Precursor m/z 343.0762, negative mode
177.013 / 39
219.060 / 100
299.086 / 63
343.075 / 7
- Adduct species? [M-H]-
- Uncharged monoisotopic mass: 344.0831
- Molecular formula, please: C17H16N2O4S
- Major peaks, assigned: 299.086 C16H15N2O2S-; 219.060 C11H11N2OS-; 177.013 C8H5N2OS-
- Detected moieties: carboxylic acid, furan, thiophene, pyrimidine
- Enter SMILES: CC1CCc2c(sc3ncn(Cc4cc(C(=O)O)co4)c(=O)c23)C1
- Instrument: Bruker timsTOF Pro 2
- Energy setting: 20/40/60 eV combined
- Collision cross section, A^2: 204.8
